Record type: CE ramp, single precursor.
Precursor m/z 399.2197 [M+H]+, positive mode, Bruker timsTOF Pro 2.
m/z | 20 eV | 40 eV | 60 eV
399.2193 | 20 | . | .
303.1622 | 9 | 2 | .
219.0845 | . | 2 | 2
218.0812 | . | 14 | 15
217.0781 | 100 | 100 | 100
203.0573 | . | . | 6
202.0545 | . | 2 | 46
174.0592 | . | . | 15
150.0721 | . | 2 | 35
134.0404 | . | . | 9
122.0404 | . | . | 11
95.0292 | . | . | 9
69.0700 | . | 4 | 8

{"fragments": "217.0781 C12H10FN2O+; 202.0545 C11H7FN2O+; 174.0592 C10H7FN2+", "formula": "C22H27FN4O2", "smiles": "CCc1c(C(=O)N2CCN(C(=O)C3CCCC3)CC2)cnn1-c1ccc(F)cc1"}
